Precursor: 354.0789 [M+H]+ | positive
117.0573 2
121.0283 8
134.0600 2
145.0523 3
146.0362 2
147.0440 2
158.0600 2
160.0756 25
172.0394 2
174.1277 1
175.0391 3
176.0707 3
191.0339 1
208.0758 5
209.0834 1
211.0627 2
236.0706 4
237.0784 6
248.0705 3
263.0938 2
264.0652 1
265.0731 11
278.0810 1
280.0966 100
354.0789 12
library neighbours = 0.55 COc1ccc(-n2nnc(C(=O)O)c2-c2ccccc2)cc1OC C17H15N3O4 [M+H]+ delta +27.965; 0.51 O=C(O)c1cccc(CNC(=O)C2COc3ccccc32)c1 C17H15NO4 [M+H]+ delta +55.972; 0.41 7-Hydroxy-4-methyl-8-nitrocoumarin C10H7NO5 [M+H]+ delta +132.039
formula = C19H15NO4S
fragments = 280.0966 C17H14NO3+; 265.0731 C16H11NO3+; 248.0705 C16H10NO2+; 237.0784 C15H11NO2+; 236.0706 C15H10NO2+; 160.0756 C10H10NO+; 121.0283 C7H5O2+
smiles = C1SC2Oc3ccccc3C(=O)C2=CN(c2ccc(OC)cc2)C1=O
instrument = Orbitrap ID-X
collision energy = stepped or merged NCE 15/20/60
